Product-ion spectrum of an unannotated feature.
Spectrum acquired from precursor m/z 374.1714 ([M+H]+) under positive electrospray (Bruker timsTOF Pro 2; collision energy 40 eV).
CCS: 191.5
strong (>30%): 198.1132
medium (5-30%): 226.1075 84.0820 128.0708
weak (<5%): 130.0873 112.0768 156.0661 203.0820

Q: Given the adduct [M+H]+, what is the neutral mass? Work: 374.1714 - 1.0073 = 373.1641 Da.
Formula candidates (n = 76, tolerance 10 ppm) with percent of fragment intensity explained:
C12H23N9O3S -0.9 ppm, 100%
C19H23N3O5 +0.9 ppm, 100%
C17H28NO6P -3.5 ppm, 100%
C13H24N7O4P +3.7 ppm, 100%
C18H28ClNO5 -4.0 ppm, 100%
Rather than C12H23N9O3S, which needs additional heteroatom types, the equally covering C19H23N3O5 is selected (+0.9 ppm, RDBE 10).
Going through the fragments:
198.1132 C10H16NO3+, loss of C9H8N2O2
128.0708 C6H10NO2+, loss of C13H14N2O3
84.0820 C5H10N+, loss of C14H14N2O5
Annotated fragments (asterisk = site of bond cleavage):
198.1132 *CCCC(=O)N1CCC(C)(C(=O)O)C1
128.0708 *N1CCC(C)(C(=O)O)C1
84.0820 *N1CCC(*)(C)C1
Top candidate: 1-{4-[3-(4-methoxyphenyl)-1,2,4-oxadiazol-5-yl]butanoyl}-3-methylpyrrolidine-3-carboxylic acid, C19H23N3O5, SMILES COc1ccc(-c2noc(CCCC(=O)N3CCC(C)(C(=O)O)C3)n2)cc1
